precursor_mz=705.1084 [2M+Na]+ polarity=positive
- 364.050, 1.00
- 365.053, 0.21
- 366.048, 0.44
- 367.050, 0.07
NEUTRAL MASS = 341.0601
FORMULA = C14H16ClN3O3S
INSTRUMENT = Bruker timsTOF Pro 2
COLLISION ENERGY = 40 eV
CCS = 239.7
